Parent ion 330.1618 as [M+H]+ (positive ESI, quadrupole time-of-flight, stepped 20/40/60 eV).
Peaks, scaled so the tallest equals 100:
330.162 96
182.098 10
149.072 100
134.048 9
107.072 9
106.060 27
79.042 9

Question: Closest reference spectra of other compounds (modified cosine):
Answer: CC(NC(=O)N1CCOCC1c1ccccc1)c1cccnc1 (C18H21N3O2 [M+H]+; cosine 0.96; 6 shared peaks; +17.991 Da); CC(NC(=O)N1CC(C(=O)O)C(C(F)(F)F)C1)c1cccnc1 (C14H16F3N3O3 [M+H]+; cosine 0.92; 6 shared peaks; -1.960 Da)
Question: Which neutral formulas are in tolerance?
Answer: C12H26Cl2FN5 (-1.2 ppm), C18H20FN3O2 (+1.7 ppm), C10H27N5O3S2 (-3.1 ppm), C13H26F2NO4P (-6.8 ppm); 39 CHNOPSFCl formulas within 10 ppm
Question: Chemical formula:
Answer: C18H20FN3O2
Question: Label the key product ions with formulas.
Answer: 182.098 C10H13FNO+; 134.048 C7H6N2O+; 107.072 C7H9N+; 79.042 C5H5N+
Question: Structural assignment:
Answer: CC(NC(=O)N1CCOC(c2cccc(F)c2)C1)c1cccnc1
